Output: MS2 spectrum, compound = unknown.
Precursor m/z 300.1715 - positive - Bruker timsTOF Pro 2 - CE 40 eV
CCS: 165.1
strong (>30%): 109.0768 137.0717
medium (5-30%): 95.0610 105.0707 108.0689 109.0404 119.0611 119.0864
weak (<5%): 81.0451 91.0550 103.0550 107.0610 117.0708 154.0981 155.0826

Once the [M+H]+ adduct is accounted for, M = 300.1715 - 1.0073 = 299.1642 Da.
Got 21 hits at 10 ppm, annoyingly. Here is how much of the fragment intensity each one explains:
C14H22FN3O3 -1.0 ppm, 100%
C17H21N3O2 +2.8 ppm, 100%
C10H18FN9O +8.0 ppm, 99%
C14H25N3O2S -8.4 ppm, 100%
Coverage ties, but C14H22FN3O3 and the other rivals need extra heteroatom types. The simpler C17H21N3O2 is right (+2.8 ppm; RDBE 9).
Top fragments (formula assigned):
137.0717 C7H9N2O+, loss of C10H13NO
119.0864 C9H11+, loss of C8H11N3O2
109.0768 C6H9N2+, loss of C11H13NO2
109.0404 C5H5N2O+, loss of C12H17NO
105.0707 C8H9+, loss of C9H13N3O2
Matched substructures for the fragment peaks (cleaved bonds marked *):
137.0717 *C1(c2ncc[nH]2)CCOC1
119.0864 *CCc1ccccc1C
105.0707 *Cc1ccccc1C
The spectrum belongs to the C17H21N3O2 compound Cc1ccccc1CCC(=O)NC1(c2ncc[nH]2)CCOC1.
